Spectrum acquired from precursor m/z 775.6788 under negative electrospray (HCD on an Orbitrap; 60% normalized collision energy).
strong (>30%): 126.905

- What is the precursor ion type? [M-H]-
- Elemental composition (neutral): C15H11I4NO4
- Product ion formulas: 126.905 I-
- Identify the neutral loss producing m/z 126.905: C15H10I3NO4
- Ring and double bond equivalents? 9
- What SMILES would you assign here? NC(Cc1cc(I)c(Oc2cc(I)c(O)c(I)c2)c(I)c1)C(=O)O
- Putative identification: L-thyroxine
- Which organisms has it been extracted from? Homo sapiens
